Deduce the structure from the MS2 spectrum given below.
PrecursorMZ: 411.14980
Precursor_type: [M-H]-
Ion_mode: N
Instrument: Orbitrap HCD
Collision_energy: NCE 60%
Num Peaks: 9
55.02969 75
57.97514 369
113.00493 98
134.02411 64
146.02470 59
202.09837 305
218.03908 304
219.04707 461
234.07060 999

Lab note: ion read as [M-H]-, so M = 411.14980 + 1.0073 = 412.1571 Da.
Formula: C21H24N4O3S, +0.4 ppm, RDBE 12 (one of 79 candidates at 5 ppm).
Here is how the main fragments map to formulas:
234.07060 C11H12N3OS-, loss of C10H11NO2
219.04707 C10H9N3OS-, loss of C11H14NO2
218.03908 C10H8N3OS-, loss of C11H15NO2
202.09837 C11H12N3O-, loss of C10H11NO2S
134.02411 C7H4NO2-, loss of C14H19N3OS
113.00493 C3H3N3S-, loss of C18H20NO3
57.97514 CNS-, loss of C20H23N3O3
Substructure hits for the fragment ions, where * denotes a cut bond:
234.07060 *Sc1nnc(Cc2ccc(OC)cc2)n1C
202.09837 *c1nnc(Cc2ccc(OC)cc2)n1C
134.02411 *Oc1ccc(NC(*)=O)cc1
113.00493 *Sc1nnc(*)n1C
Result: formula C21H24N4O3S, SMILES CCOc1ccc(NC(=O)CSc2nnc(Cc3ccc(OC)cc3)n2C)cc1
